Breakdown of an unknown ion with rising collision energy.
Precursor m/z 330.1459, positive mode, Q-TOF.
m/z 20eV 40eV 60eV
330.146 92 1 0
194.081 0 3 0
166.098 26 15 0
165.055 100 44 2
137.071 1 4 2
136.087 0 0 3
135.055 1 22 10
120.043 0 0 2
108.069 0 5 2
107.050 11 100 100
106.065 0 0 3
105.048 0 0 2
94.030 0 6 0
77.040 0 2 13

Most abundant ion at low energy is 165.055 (C9H9O3+); at high energy it is 107.050 (C7H7O+).
1. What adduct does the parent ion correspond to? [M+H]+
2. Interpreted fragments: 166.098 C8H12N3O+, 165.055 C9H9O3+, 135.055 C7H7N2O+, 107.050 C7H7O+, 77.040 C6H5+
3. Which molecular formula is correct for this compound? C17H19N3O4
4. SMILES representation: Cc1ncc(C(=O)N(C)Cc2ccc(OCC(=O)O)cc2)c(C)n1
